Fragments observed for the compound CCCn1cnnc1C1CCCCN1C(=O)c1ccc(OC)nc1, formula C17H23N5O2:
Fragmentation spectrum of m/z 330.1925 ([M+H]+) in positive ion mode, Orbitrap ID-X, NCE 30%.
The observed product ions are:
100.0620 : 6.2
112.0865 : 8.7
121.0652 : 15.2
126.0779 : 7.2
136.0390 : 100.0
219.1131 : 10.5
247.1193 : 5.5
248.1157 : 3.2
